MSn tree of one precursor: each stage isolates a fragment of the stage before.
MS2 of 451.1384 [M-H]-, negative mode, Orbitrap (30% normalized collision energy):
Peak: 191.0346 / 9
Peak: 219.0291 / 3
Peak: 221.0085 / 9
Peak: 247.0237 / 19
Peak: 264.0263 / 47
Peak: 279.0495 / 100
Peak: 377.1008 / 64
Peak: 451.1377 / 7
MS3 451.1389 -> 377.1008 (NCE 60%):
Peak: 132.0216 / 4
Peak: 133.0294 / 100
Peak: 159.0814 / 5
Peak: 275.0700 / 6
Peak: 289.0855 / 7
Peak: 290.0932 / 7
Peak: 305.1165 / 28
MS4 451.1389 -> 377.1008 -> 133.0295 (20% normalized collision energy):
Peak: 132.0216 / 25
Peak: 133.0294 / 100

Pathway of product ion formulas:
C25H23O8- -(C3H6O2)-> C22H17O6- -(C14H12O4)-> C8H5O2-
{"formula": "C25H24O8", "class": "Benzopyrans / 1-benzopyrans", "smiles": "COC(=O)C1(Cc2ccc3c(c2)C=CC(C)(C)O3)OC(=O)C(OC)=C1c1ccc(O)c(O)c1"}
